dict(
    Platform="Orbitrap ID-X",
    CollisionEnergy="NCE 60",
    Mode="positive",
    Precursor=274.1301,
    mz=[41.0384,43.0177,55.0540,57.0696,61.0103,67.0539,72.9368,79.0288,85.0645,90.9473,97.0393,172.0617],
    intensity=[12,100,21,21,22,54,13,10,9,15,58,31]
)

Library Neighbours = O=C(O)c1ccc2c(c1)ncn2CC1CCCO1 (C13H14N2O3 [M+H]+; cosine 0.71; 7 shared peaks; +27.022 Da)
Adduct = [M+H]+
Neutral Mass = 273.1226
Formula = C13H15N5O2
Fragments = 172.0617 C8H6N5+, 67.0539 C5H7+, 57.0696 C4H9+, 55.0540 C4H7+, 43.0177 C2H3O+
Smiles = O=C(Nc1cnn(CC2CCCO2)c1)c1cnccn1
